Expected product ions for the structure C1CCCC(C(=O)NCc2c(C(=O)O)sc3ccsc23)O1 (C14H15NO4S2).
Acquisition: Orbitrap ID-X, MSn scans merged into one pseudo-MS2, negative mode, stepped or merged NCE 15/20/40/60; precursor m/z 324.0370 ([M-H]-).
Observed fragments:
# MZ | Int. | Ion
280.0470 | 100.0 | C13H14NO2S2-
167.9946 | 8.4 | C7H6NS2-
166.9868 | 21.6 | C7H5NS2-
140.9837 | 2.5 | C6H5S2-
138.9680 | 48.9 | C6H3S2-
80.9804 | 10.0 | 
64.9524 | 2.5 | 
